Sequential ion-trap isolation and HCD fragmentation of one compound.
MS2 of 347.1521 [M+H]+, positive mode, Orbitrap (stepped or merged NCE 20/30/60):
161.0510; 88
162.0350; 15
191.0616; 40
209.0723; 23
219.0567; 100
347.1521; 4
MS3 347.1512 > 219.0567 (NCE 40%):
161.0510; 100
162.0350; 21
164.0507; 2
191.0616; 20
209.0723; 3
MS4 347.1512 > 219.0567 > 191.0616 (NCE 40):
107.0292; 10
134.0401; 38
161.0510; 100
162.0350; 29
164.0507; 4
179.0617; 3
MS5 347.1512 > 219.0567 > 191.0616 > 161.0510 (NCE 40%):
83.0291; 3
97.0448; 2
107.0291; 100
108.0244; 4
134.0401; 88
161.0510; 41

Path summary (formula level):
C17H20FN4O3+ -(C6H12N2O)-> C11H8FN2O2+ -(CO)-> C10H8FN2O+ -(CH2O)-> C9H6FN2+
formula	C17H19FN4O3
smiles	CC(=O)N1CCN(C(=O)Cn2cnc3cc(F)c(C)cc3c2=O)CC1
